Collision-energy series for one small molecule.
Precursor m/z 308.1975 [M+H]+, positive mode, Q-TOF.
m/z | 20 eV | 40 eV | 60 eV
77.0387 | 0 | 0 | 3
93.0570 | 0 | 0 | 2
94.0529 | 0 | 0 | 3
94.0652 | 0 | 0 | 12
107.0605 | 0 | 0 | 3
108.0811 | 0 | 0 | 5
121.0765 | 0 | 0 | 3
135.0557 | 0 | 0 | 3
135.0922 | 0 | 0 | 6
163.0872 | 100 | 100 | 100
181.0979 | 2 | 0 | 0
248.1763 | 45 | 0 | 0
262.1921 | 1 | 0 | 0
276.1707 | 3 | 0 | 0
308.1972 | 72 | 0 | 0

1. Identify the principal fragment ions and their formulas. 248.1763 C14H22N3O+, 163.0872 C9H11N2O+, 94.0652 C6H8N+
2. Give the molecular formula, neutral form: C16H25N3O3
3. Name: methyl (2S)-3,3-dimethyl-2-({3-methyl-5H,6H,7H,8H-imidazo[1,5-a]pyridin-1-yl}formamido)butanoate
4. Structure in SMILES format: COC(=O)C(NC(=O)c1nc(C)n2c1CCCC2)C(C)(C)C
